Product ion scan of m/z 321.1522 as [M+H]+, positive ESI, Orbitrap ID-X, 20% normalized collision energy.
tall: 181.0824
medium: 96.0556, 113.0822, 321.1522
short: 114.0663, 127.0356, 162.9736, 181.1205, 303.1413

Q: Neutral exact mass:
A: 320.1449
Q: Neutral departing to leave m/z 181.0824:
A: C5H8N4O
Q: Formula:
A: C16H18F2N4O
Q: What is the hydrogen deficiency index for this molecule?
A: 9
Q: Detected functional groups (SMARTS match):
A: amide, benzene ring, aryl fluoride
Q: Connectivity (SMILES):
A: N(C(=O)C1(c2ccc(F)cc2F)CCCC1)C(C)c1ncn[nH]1
